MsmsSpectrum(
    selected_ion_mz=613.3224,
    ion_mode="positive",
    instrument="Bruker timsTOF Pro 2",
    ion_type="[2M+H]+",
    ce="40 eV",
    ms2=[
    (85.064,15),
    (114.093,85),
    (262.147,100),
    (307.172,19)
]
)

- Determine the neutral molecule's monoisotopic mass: 306.1580
- Based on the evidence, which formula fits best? C16H22N2O4
- Which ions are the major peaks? 114.093 C6H12NO+, 85.064 C5H9O+
- RDBE: 7
- Groups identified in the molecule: amide, methoxy, benzene ring, pyrrolidine
- Enter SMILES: COCC1(C(N)=O)CCCN1C(=O)Cc1cccc(OC)c1
